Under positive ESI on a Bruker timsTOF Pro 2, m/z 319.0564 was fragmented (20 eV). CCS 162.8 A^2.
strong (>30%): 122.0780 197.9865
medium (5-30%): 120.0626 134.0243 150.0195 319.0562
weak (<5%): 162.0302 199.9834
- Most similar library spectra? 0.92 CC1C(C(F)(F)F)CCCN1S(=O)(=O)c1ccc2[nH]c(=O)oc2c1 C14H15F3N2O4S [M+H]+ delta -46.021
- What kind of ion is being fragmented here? [M+H]+
- Formulas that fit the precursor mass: C14H16ClFO3S (-0.5 ppm), C12H12F2N2O4S (+1.7 ppm), C14H10F4O4 (-7.5 ppm), C14H11ClN4O3 (-8.9 ppm), C7H10F4N6O2S (-9.7 ppm); 88 CHNOPSFCl formulas within 10 ppm
- Chemical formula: C12H12F2N2O4S
- Neutral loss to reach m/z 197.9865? C5H9F2N
- Functional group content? sulfonamide; benzene ring; pyrrolidine
- What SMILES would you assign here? O=c1[nH]c2ccc(S(=O)(=O)N3CCCC3C(F)F)cc2o1
